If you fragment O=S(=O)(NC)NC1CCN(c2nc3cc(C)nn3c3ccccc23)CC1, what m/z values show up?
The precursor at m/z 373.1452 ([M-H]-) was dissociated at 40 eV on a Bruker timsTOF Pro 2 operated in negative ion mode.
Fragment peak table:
mz: 93.9970,109.0078,135.0227,196.0858,197.0830,223.0998,224.0964,280.1580
I(rel): 4,22,3,11,100,33,5,33
ion: CH4NO2S-,CH5N2O2S-,C3H7N2O2S-,-,C11H9N4-,C13H11N4-,-,C16H18N5-
CCS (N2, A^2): 198.0
